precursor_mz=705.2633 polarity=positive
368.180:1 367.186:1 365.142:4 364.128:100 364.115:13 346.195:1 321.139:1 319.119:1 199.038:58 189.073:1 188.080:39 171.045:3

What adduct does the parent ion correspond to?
[2M+Na]+
Formula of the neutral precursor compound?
C18H19N3O4
Note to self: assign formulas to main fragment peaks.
364.128 C18H19N3NaO4+; 188.080 C8H11N3NaO+
Total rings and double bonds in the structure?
11
Detected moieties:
carboxylic acid, amide, benzene ring, pyrazole
Structure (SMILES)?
C1CCc2c(C(=O)NC(C(=O)O)c3ccc4c(c3)CCO4)n[nH]c2C1
Compound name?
2-(2,3-dihydro-1-benzofuran-5-yl)-2-[(4,5,6,7-tetrahydro-1H-indazol-3-yl)formamido]acetic acid
Instrument:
Bruker timsTOF Pro 2
Collision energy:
40 eV
CCS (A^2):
268.4
